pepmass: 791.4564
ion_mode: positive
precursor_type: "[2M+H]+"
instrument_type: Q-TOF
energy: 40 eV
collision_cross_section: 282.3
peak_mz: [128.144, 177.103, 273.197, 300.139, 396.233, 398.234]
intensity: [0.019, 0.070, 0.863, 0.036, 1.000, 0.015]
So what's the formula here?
C20H33N3O3S
Elucidated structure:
CC1CCC(N(C)C(=O)NCc2ccc(CS(=O)(=O)NC(C)C)cc2)CC1
